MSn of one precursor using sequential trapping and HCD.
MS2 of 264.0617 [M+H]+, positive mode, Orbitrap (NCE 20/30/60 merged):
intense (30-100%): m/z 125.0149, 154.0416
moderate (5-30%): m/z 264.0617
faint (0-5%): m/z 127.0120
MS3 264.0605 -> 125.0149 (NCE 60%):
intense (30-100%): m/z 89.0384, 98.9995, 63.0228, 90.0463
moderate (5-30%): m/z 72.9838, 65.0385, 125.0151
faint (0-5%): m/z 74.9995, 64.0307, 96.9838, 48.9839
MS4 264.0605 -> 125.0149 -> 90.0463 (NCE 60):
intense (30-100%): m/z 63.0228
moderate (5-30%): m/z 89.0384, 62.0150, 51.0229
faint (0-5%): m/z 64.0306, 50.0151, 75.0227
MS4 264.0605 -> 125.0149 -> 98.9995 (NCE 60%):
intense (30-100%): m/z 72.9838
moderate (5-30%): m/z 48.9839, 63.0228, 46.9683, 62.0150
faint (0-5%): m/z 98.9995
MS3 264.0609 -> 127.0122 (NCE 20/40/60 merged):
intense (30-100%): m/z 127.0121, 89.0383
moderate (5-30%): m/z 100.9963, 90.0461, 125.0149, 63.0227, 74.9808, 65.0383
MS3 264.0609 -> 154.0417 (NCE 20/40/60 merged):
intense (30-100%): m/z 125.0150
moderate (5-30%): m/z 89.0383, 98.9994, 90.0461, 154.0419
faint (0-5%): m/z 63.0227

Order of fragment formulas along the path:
C14H15ClNS+ -(C7H9NS)-> C7H6Cl+ -(Cl)-> C7H6+
C14H15ClNS+ -(C7H9NS)-> C7H6Cl+ -(C2H2)-> C5H4Cl+
C14H15ClNS+ -(C6H6S)-> C8H9ClN+
{"formula": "C14H14ClNS", "class": "Thienopyridines", "smiles": "Clc1ccccc1CN1CCc2sccc2C1", "name": "ticlopidine"}
